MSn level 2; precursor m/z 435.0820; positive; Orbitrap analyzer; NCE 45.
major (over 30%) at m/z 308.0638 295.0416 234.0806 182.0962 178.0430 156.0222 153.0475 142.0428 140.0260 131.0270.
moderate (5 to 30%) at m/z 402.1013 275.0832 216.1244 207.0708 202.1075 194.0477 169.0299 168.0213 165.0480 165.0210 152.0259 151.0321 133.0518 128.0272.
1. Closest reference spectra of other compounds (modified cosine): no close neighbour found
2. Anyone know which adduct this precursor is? [M+H]+
3. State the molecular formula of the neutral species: C18H19ClN6OS2
4. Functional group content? amide, thioether, benzene ring, pyrimidine, aryl chloride
5. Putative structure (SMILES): Cc1cc(C)nc(SCc2nnc(SCC(=O)Nc3cccc(Cl)c3)n2C)n1
